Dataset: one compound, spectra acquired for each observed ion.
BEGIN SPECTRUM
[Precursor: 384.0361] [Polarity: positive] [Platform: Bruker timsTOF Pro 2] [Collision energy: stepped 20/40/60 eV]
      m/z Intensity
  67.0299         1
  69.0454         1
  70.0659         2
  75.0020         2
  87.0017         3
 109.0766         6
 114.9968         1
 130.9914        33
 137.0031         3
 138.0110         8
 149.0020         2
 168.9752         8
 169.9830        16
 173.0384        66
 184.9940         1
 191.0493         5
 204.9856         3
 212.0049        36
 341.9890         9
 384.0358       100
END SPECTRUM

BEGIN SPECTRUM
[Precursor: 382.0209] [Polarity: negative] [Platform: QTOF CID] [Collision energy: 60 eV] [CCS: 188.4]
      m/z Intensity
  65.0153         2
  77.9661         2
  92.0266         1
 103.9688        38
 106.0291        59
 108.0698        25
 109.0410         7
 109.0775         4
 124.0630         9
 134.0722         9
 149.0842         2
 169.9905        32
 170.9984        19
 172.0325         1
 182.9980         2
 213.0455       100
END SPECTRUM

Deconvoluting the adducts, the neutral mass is 383.0288 from 384.0361 as [M+H]+; 383.0282 from 382.0209 as [M-H]-.
formula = C14H14ClN5O2S2
fragments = from the [M-H]- precursor, 109.0775 C6H9N2-, 108.0698 C6H8N2-
name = N-[3-(2-chlorophenyl)-1,2,4-thiadiazol-5-yl]-1-(propan-2-yl)-1H-imidazole-4-sulfonamide
smiles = CC(C)n1cnc(S(=O)(=O)Nc2nc(-c3ccccc3Cl)ns2)c1
